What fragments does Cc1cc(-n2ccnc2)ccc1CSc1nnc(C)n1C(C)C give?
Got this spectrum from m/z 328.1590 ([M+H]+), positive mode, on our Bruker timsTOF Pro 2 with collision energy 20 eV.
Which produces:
ions = [
    (84.0564,4),
    (126.1031,33),
    (171.0923,28),
    (172.0994,18),
    (203.0642,100),
    (286.1132,7),
    (328.1603,77)
]
